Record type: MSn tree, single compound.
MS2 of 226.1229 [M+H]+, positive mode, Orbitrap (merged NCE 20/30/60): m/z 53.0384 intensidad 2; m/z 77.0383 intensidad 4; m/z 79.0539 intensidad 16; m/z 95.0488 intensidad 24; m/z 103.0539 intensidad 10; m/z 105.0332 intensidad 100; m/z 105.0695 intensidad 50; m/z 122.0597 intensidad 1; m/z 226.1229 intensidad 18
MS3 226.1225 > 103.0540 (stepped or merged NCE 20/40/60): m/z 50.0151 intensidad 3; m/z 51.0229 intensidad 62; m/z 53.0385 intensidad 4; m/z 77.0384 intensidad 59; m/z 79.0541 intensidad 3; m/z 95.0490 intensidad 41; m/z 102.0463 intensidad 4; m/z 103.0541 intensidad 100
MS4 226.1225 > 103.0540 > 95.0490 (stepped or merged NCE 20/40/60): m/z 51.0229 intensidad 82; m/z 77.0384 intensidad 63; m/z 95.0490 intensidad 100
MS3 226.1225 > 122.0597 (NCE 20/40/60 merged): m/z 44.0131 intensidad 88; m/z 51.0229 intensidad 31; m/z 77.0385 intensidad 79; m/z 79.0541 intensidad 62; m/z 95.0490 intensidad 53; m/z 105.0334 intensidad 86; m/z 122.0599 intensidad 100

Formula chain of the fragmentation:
C15H16NO+ -(C7H9NO)-> C8H7+
C15H16NO+ -(C8H8)-> C7H8NO+
Question: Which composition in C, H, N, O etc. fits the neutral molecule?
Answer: C15H15NO
Question: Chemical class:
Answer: Benzenoids / Benzene and substituted derivatives
Question: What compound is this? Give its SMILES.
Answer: O=C(NCCc1ccccc1)c1ccccc1
Question: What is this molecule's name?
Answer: N-phenethylbenzamide
